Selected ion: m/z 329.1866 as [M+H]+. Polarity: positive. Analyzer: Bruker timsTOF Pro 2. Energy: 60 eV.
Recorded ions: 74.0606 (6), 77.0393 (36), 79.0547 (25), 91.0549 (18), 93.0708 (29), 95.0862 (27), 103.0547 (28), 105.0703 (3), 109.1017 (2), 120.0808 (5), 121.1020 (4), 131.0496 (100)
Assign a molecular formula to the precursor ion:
C19H25N2O3+
Major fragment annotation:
131.0496 C9H7O+, 103.0547 C8H7+, 95.0862 C7H11+, 93.0708 C7H9+, 77.0393 C6H5+
Indicative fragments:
77.0393 = phenyl
Which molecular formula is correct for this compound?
C19H24N2O3
What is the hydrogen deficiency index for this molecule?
9
Substructure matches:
urea; benzene ring; furan
Give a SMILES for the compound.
C1CC(NC(=O)NCc2coc3ccccc23)CC2(CCCC2)O1
Common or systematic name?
3-[(1-benzofuran-3-yl)methyl]-1-{6-oxaspiro[4.5]decan-9-yl}urea
